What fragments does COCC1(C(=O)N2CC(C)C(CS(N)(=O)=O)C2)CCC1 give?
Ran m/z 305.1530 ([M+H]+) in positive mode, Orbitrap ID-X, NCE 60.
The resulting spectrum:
strong (>30%): 67.054
medium (5-30%): 45.033 95.049 65.038 69.070
weak (<5%): 81.070 99.080 41.038 79.054 96.080
